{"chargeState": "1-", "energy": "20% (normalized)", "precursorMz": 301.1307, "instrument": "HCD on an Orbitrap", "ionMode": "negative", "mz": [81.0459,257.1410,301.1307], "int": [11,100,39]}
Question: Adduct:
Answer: [M-H]-
Question: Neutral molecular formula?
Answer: C15H18N4O3
Question: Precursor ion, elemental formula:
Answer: C15H17N4O3-
Question: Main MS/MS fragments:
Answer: 257.1410 C14H17N4O-; 81.0459 C4H5N2-
Question: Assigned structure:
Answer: Cc1c(NC(=O)c2c(C(=O)O)cnn2C)cccc1N(C)C
